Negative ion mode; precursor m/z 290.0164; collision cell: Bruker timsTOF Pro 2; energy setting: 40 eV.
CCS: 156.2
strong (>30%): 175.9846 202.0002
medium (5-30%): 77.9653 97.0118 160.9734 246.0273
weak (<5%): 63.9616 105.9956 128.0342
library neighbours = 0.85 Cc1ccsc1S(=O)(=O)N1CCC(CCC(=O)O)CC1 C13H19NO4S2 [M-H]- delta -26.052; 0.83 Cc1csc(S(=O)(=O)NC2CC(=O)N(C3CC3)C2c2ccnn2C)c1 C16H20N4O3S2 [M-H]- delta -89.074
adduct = [M-H]-
candidate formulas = C10H13NO5S2 (+0.6 ppm), C14H11ClNO2P (+7.2 ppm), C7H15Cl2N3O3S (+8.8 ppm); 54 CHNOPSFCl formulas within 10 ppm
formula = C10H13NO5S2
groups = carboxylic acid, sulfonamide, morpholine, thiophene
smiles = Cc1csc(S(=O)(=O)N2CCOC(C(=O)O)C2)c1
